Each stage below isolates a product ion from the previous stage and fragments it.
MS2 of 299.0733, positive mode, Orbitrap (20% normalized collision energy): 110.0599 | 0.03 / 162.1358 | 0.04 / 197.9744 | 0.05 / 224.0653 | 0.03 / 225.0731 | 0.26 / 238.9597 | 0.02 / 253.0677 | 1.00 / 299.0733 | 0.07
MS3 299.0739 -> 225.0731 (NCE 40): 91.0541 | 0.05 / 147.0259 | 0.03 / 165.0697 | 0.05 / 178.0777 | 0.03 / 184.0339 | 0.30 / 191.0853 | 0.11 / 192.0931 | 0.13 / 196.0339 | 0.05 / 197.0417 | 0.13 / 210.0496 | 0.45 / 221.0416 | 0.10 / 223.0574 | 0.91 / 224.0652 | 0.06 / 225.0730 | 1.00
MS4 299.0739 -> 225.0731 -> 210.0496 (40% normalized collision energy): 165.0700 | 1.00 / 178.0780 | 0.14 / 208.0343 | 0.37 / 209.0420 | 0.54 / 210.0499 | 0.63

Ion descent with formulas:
C17H15O3S+ -(C2H2O3)-> C15H13S+ -(CH3)-> C14H10S+
adduct	[M+H]+
formula	C17H14O3S
class	Benzothiepins / Dibenzothiepins
smiles	CC(C(=O)O)c1ccc2c(c1)CC(=O)c1ccccc1S2
name	zaltoprofen
